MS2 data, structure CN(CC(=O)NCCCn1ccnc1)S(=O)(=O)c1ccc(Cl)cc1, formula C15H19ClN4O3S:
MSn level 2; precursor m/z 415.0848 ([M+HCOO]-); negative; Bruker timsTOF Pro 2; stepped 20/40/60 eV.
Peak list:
medium (5-30%): [305.113 369.073 234.077 305.132]
strong (30-100%): [174.962 111.000 369.082 305.117]
